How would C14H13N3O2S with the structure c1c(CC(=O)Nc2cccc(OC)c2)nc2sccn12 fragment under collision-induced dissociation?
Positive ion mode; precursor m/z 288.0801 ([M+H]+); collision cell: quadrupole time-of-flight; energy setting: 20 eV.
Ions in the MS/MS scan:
137.018/999 "C6H5N2S+",150.056/101 "C8H8NO2+",165.013/325 "C7H5N2OS+",270.070/222 "C14H12N3OS+",288.081/827 "C14H14N3O2S+".
CCS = 169.4
